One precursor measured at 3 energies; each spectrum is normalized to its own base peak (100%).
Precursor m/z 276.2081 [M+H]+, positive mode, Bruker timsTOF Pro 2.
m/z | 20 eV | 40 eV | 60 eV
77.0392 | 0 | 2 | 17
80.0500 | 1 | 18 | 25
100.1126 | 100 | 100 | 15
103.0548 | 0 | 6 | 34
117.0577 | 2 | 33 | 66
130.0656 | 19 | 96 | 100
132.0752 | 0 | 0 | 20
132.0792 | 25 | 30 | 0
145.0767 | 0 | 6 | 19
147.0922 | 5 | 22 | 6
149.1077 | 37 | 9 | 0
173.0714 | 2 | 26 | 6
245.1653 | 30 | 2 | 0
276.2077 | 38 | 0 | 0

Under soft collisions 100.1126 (C6H14N+) leads; under hard collisions 130.0656 (C9H8N+) leads.
FRAGMENTS: 245.1653 C15H21N2O+; 173.0714 C10H9N2O+; 149.1077 C9H13N2+; 147.0922 C9H11N2+; 145.0767 C9H9N2+; 130.0656 C9H8N+; 117.0577 C8H7N+; 103.0548 C8H7+
FORMULA: C16H25N3O
NAME: (2S)-N-[cyclopropyl(pyridin-4-yl)methyl]-4-methyl-2-(methylamino)pentanamide
SMILES: CNC(CC(C)C)C(=O)NC(c1ccncc1)C1CC1
